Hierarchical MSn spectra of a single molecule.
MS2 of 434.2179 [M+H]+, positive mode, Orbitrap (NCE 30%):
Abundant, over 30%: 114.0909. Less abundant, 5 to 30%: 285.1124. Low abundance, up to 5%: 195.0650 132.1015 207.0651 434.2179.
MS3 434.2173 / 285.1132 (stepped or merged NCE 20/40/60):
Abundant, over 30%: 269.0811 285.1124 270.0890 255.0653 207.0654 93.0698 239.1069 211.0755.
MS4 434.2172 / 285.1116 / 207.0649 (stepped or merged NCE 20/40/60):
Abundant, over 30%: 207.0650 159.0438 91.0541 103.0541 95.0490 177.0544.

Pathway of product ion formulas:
C23H32NO7+, minus C6H15NO3 gives C17H17O4+, minus C6H6 gives C11H11O4+
Anyone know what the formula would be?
C23H31NO7
Predicted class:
Organoheterocyclic compounds > Isocoumarans > Isobenzofuranones
Name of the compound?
mycophenolate mofetil
Q: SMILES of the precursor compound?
COc1c(C)c2c(c(O)c1CC=C(C)CCC(=O)OCCN1CCOCC1)C(=O)OC2
